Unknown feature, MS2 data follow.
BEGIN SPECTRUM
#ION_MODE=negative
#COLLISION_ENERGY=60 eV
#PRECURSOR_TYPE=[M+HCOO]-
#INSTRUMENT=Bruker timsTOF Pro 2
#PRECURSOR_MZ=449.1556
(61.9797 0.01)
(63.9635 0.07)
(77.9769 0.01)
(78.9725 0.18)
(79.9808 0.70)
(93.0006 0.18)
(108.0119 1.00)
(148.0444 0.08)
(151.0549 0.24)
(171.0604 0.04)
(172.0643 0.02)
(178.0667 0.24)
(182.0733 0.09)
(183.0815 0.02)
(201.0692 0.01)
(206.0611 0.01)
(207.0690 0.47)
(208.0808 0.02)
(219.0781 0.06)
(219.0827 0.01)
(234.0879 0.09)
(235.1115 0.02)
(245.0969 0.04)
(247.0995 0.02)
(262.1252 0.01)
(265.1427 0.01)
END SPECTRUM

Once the [M+HCOO]- adduct is accounted for, M = 449.1556 - 44.9982 = 404.1574 Da.
Formula: C21H25FN2O3S, +1.0 ppm, RDBE 10 (one of 146 candidates at 10 ppm).
Key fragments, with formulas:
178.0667 C13H8N-, loss of C9H18FNO5S
148.0444 C5H10NO2S-, loss of C17H16FNO3
108.0119 C2H6NO2S-, loss of C20H20FNO3
93.0006 C2H5O2S-, loss of C20H21FN2O3
79.9808 H2NO2S-, loss of C22H24FNO3
78.9725 HNO2S-, loss of C22H25FNO3
63.9635 O2S-, loss of C22H26FN2O3
Annotation: CCS(=O)(=O)N1CCC(C(=O)NCc2ccc(-c3ccccc3)cc2F)CC1, C21H25FN2O3S
